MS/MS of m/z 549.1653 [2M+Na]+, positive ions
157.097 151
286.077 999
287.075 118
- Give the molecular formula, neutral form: C10H12F3N3O2
- Which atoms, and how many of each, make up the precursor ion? C20H24F6N6NaO4+
- Instrument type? Bruker timsTOF Pro 2
- Energy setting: 60 eV
- Collision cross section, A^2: 221.1
